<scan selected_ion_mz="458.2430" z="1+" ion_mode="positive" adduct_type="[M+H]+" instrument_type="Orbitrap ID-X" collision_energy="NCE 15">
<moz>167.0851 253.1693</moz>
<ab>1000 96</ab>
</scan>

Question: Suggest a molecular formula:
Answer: C28H31N3O3
Question: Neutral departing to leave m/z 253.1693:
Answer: C11H11NO3
Question: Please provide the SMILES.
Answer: COC(=O)C(Cc1ccccc1)NC(=O)N1CCN(C(c2ccccc2)c2ccccc2)CC1
